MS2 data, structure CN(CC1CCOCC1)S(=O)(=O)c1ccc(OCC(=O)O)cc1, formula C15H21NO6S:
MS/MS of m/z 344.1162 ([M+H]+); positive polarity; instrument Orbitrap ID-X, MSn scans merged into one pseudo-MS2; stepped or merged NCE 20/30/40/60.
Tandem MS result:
Strong [> 30 %]: 99.080. Medium [5–30 %]: 41.039	69.070	81.070	215.001	258.044. Weak [≤ 5 %]: 43.018	57.033	65.038	75.023	92.026	108.081	109.028	123.044	167.034	245.047.
